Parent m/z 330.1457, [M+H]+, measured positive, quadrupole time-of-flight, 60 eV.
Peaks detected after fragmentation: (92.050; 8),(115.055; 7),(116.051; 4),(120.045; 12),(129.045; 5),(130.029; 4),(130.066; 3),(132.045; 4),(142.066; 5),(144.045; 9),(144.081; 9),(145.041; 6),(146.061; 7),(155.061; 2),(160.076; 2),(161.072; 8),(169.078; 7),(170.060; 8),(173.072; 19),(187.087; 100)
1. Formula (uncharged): C17H19N3O4
2. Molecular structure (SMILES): O=C(O)C1CCCN1C(=O)CCCc1nc2ccccc2c(=O)[nH]1
3. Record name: (2R)-1-[4-(4-oxo-3,4-dihydroquinazolin-2-yl)butanoyl]pyrrolidine-2-carboxylic acid
